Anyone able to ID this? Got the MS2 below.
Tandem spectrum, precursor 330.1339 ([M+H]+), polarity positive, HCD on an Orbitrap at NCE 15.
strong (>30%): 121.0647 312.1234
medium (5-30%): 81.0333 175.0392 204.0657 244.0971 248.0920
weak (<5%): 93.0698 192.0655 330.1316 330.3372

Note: [M+H]+ assumed; M = 330.1339 - 1.0073 = 329.1266 Da.
Tolerance 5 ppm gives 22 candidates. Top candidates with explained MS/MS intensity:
C18H19NO5 +0.9 ppm, 100%
C11H19N7O3S -1.2 ppm, 94%
C16H21F2NO2S +1.6 ppm, 100%
C12H20N5O4P +4.0 ppm, 75%
Tied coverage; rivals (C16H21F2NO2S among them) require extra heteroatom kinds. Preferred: C18H19NO5, +0.9 ppm, RDBE 10.
Fragments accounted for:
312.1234 C18H18NO4+, loss of water (H2O)
248.0920 C13H14NO4+, loss of C5H6O
244.0971 C14H14NO3+, loss of C4H6O2
204.0657 C11H10NO3+, loss of C7H10O2
175.0392 C10H7O3+, loss of C8H13NO2
121.0647 C8H9O+, loss of C10H11NO4
81.0333 C5H5O+, loss of C13H15NO4
Each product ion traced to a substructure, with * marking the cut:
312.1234 *C(C)(CNC(=O)c1cc2cccc(OC)c2o1)Cc1ccco1
248.0920 *C(C)(O)CNC(=O)c1cc2cccc(OC)c2o1
244.0971 *CC(*)(C)CNC(=O)c1cc2cccc(OC)c2o1
204.0657 *CNC(=O)c1cc2cccc(OC)c2o1
Best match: COc1cccc2cc(C(=O)NCC(C)(O)Cc3ccco3)oc12 [C18H19NO5]
